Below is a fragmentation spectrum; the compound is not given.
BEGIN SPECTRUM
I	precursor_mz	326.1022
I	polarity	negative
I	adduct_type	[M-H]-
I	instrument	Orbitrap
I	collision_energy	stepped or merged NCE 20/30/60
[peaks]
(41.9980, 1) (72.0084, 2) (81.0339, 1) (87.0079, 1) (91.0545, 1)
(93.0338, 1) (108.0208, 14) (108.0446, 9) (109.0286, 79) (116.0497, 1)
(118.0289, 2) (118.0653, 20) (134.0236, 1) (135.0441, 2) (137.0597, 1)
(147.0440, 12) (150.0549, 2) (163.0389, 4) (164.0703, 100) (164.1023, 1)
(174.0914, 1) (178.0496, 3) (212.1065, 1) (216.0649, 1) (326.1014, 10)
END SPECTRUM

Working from [M-H]-: M = 326.1022 + 1.0073 = 327.1095 Da.
Formula: C18H17NO5, -3.7 ppm, RDBE 11 (one of 28 candidates at 5 ppm).
Interpreting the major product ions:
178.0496 C9H8NO3-, loss of C9H8O2
164.0703 C9H10NO2-, loss of C9H6O3
163.0389 C9H7O3-, loss of C9H9NO2
147.0440 C9H7O2-, loss of C9H9NO3
118.0653 C8H8N-, loss of C10H8O5
109.0286 C6H5O2-, loss of C12H11NO3
108.0208 C6H4O2-, loss of C12H12NO3
Structural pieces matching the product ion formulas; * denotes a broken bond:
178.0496 *NC(=O)C1COc2ccccc2O1
164.0703 *NC(Cc1ccccc1)C(=O)O
163.0389 *C(=O)C1COc2ccccc2O1
147.0440 *C(Cc1ccccc1)C(=O)O
This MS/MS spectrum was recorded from O=C(O)C(Cc1ccccc1)NC(=O)C1COc2ccccc2O1, which has the formula C18H17NO5.
